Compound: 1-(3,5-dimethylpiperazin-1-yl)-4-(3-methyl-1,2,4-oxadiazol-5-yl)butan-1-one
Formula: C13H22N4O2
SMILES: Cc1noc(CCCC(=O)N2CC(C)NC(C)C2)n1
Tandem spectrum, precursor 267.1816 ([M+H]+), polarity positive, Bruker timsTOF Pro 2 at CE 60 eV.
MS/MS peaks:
82.0528(44) = C4H6N2+, 83.0244(100) = C3H3N2O+, 83.0613(19) = C4H7N2+, 98.0966(97) = C6H12N+, 112.0767(14) = C6H10NO+, 113.1072(24) = C6H13N2+, 115.1232(50) = C6H15N2+, 125.0711(21) = C6H9N2O+
Collision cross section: 162.5
